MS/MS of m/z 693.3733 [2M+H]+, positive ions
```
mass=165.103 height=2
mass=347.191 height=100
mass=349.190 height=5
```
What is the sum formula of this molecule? C18H26N4OS
What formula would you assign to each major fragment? 347.191 C18H27N4OS+
Predicted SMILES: Cc1cnc(C2CCN(C(=O)c3cn(C(C)(C)C)nc3C)CC2)s1
Instrument: Bruker timsTOF Pro 2
Which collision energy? 20 eV
Collision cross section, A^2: 276.1
